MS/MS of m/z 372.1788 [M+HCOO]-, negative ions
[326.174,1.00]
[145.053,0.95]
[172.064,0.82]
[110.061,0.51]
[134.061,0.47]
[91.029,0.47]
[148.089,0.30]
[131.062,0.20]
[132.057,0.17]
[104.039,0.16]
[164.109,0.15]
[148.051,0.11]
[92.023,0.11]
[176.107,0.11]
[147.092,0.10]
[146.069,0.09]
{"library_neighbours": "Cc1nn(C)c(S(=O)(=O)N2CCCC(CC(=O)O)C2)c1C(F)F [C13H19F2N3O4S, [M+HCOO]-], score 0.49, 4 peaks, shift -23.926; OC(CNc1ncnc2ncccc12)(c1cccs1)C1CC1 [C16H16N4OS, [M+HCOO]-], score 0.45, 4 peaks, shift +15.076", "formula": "C16H21N7O", "neutral_losses": "CH2O2 (formic acid from the adduct) to 326.174", "rdbe": "10", "smiles": "CC1(CNC(=O)C2=CCCC2)CCN(c2ccc3nnnn3n2)C1", "instrument": "Bruker timsTOF Pro 2", "collision_energy": "40 eV", "ccs": "190.3"}
